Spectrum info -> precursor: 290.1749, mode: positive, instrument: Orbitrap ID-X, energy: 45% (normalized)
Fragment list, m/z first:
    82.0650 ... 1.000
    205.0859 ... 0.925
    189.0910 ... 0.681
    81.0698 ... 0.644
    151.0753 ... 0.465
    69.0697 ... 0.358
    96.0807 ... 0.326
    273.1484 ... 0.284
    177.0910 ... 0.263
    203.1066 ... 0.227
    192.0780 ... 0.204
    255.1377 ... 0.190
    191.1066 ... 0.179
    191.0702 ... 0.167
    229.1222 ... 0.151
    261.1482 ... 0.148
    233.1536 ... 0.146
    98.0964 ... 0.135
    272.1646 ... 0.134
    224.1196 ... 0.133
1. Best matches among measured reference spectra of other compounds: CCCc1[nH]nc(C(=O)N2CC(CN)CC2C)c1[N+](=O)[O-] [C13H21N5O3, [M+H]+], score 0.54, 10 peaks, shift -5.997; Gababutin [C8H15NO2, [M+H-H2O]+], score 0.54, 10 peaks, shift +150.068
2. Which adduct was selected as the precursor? [M+H]+
3. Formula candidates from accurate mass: C15H25F2NS (+0.2 ppm), C17H23NO3 (-0.6 ppm), C10H23N7OS (-3.0 ppm); 9 CHNOPSFCl formulas within 5 ppm
4. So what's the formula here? C17H23NO3
5. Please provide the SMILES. COc1cc2c(cc1OC)C(=O)C(CC1CCNCC1)C2
